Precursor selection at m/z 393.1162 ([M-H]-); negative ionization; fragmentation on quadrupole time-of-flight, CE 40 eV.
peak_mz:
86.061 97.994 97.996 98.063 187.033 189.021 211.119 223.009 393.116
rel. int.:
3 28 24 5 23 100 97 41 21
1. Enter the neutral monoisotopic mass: 394.1230
2. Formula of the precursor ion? C18H22ClN4O2S-
3. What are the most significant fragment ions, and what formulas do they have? 187.033 C10H7N2S-, 98.063 C5H8NO-, 97.994 C3H2N2S-
4. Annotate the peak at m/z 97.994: C3H2N2S-
5. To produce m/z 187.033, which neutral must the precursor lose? C8H15ClN2O2
6. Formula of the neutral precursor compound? C18H23ClN4O2S
7. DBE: 9
8. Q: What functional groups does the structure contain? tertiary amine; urea; benzene ring; morpholine; thiazole; aryl chloride
9. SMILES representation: CN(C)CC1CN(C(=O)Nc2ncc(Cc3ccccc3Cl)s2)CCO1
